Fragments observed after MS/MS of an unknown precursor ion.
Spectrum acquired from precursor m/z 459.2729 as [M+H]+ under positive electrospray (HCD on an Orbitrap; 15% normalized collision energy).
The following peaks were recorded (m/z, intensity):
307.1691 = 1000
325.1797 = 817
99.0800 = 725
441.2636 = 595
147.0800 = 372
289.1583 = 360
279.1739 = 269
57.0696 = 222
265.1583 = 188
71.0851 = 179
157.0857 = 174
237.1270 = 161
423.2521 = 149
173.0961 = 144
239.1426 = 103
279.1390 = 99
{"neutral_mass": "458.2668", "precursor_ion": "C27H39O6+", "fragments": "325.1797 C21H25O3+; 307.1691 C21H23O2+; 99.0800 C6H11O+", "diagnostic_ions": "57.0696 = butyl cation", "formula": "C27H38O6", "rdbe": "9", "class": "Pregnane steroids", "groups": "ester; ketone; alcohol; steroid-type tetracycle", "smiles": "CC(C)(C)CC(=O)OCC(=O)C1(O)CCC2C3CCC4=CC(=O)C=CC4(C)C3C(O)CC21C", "name": "prednisolone tebutate"}
